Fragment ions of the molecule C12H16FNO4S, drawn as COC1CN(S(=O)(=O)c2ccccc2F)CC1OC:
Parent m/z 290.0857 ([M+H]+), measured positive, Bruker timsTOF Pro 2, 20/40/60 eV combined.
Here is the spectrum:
  74.0158 : 6.8
  75.0238 : 13.8
  83.0374 : 20.3 (C4H5NO+)
  95.0300 : 63.4 (C6H4F+)
  98.0607 : 100.0 (C5H8NO+)
  111.0245 : 5.2
  123.0358 : 6.9 (C3H9NO2S+)
  142.9969 : 4.0 (C6H4FOS+)
  158.9919 : 44.0 (C6H4FO2S+)
  226.0341 : 47.1 (C10H9FNO2S+)
  258.0601 : 23.8 (C11H13FNO3S+)
  290.0865 : 10.6 (C12H17FNO4S+)
